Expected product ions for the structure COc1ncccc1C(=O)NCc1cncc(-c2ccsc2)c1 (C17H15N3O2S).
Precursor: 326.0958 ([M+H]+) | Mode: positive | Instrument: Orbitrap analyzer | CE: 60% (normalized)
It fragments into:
* 53.0387 | 3
* 78.0338 | 5
* 80.0495 | 15
* 96.0444 | 14
* 108.0444 | 4
* 124.0393 | 2
* 130.0651 | 8
* 136.0393 | 100
* 140.0495 | 2
* 147.0263 | 14
* 173.0294 | 21
* 174.0371 | 33
* 189.0479 | 7
